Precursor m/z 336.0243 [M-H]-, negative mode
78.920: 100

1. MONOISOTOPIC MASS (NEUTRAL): 337.0314
2. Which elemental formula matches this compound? C15H16BrNO3
3. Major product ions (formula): 78.920 Br-
4. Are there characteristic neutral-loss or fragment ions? 78.920 = bromide
5. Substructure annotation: carboxylic acid, amide, benzene ring, aryl bromide
6. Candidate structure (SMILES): c1(CN(CC(=O)O)C(=O)C2CC=CC2)cccc(Br)c1
7. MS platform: Bruker timsTOF Pro 2
8. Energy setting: 60 eV
9. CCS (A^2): 175.0
